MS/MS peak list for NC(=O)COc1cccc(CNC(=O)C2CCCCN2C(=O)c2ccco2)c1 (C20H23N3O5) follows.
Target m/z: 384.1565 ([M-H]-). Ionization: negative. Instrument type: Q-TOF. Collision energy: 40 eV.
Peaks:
mz:147.055 int:3 | mz:148.042 int:3 | mz:152.071 int:4 | mz:153.068 int:100 | mz:203.071 int:4 |
mz:204.078 int:2 | mz:205.064 int:3 | mz:216.102 int:4 | mz:258.125 int:92 | mz:259.110 int:32 |
mz:316.130 int:4
